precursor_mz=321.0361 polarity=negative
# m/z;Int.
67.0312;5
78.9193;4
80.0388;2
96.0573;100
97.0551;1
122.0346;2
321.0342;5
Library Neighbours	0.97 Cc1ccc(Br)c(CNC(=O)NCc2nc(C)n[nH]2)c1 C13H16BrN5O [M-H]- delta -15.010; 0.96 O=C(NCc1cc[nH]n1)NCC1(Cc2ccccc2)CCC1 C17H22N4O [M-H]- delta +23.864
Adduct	[M-H]-
Formula	C13H15BrN4O
Precursor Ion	C13H14BrN4O-
Fragments	96.0573 C4H6N3-, 78.9193 Br-, 67.0312 C3H3N2-
Smiles	Cc1cccc(CNC(=O)NCc2cc[nH]n2)c1Br
Instrument	Bruker timsTOF Pro 2
Collision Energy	20/40/60 eV combined
Ccs	166.2
